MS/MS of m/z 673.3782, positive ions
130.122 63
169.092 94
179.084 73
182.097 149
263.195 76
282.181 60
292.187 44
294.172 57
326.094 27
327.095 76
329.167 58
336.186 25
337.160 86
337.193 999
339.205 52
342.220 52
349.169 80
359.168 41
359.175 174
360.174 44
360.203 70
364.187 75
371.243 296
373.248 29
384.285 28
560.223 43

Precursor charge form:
[2M+H]+
Suggest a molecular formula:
C18H25FN2O3
What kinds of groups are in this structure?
urea, benzene ring, aryl fluoride
Translate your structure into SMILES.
CC1CC(CNC(=O)NCc2cccc(OC3CC3)c2F)C(C)O1
Instrument:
Bruker timsTOF Pro 2
Collision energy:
40 eV
CCS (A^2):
251.9
